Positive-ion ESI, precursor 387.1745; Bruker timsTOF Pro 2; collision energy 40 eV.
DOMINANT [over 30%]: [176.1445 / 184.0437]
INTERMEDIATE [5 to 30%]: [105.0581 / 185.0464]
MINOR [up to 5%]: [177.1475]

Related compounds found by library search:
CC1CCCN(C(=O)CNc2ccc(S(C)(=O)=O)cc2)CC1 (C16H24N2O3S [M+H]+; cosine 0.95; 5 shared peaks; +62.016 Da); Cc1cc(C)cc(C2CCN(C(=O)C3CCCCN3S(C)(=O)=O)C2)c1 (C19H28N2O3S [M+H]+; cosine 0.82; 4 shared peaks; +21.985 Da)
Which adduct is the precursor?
[M+H]+
Elemental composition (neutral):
C21H26N2O3S
Main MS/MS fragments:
184.0437 C8H10NO2S+, 176.1445 C12H18N+, 105.0581 C7H7N+
What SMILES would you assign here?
CS(=O)(=O)c1ccc(NCC(=O)N2CCC(Cc3ccccc3)CC2)cc1
What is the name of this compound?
1-(4-benzylpiperidin-1-yl)-2-[(4-methanesulfonylphenyl)amino]ethan-1-one
